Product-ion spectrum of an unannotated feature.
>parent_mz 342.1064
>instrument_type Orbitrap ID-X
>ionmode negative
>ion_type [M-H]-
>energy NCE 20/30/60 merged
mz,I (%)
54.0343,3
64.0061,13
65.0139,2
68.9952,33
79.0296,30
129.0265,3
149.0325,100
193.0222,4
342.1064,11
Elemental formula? C15H16F3N3O3
Which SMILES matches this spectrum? N(Cc1ccc(OC)cc1OC)C(=O)c1cc(C(F)(F)F)nn1C
